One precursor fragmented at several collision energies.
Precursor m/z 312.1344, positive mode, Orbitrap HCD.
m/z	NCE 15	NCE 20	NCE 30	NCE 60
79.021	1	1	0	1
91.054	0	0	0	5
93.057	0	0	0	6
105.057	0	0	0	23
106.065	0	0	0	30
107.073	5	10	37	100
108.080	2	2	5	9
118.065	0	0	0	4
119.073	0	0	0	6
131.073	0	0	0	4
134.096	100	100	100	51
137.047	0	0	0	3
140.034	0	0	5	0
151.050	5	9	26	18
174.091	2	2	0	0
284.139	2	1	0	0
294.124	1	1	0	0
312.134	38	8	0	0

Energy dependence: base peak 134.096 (C9H12N+) at low CE -> 107.073 (C7H9N+) at high CE.
{"adduct": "[M+H]+", "formula": "C17H17N3O3", "smiles": "Cc1cccc(NC2CCN(c3cccc([N+](=O)[O-])c3)C2=O)c1"}
